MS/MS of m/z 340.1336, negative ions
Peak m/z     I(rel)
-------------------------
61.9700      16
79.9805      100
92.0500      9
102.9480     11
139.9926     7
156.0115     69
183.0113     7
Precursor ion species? [M-H]-. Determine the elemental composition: C15H23N3O4S. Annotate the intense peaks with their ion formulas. 183.0113 C8H7O3S-, 92.0500 C6H6N-, 79.9805 H2NO2S-, 61.9700 NOS-. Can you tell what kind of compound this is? Benzenesulfonamides. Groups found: amide; methoxy; tertiary amine; sulfonamide; benzene ring; pyrrolidine. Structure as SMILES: CCN1CCCC1CNC(=O)c1cc(S(N)(=O)=O)ccc1OC. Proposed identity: Levosulpiride. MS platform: Orbitrap ID-X. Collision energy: NCE 60%.
